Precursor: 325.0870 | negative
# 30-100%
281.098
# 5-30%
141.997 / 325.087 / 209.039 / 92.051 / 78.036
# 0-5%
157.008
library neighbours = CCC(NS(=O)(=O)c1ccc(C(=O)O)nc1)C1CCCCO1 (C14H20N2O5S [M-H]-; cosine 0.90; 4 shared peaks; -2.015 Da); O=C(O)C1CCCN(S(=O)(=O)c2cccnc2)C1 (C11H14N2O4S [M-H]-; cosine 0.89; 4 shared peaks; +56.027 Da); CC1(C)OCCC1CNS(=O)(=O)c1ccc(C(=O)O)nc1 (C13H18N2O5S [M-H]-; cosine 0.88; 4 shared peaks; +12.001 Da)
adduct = [M-H]-
neutral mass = 326.0936
formula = C14H18N2O5S
groups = carboxylic acid; sulfonamide; pyridine
smiles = C=CCC1(NS(=O)(=O)c2ccc(C(=O)O)nc2)CCOCC1
instrument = Bruker timsTOF Pro 2
collision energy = stepped 20/40/60 eV
ccs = 169.3
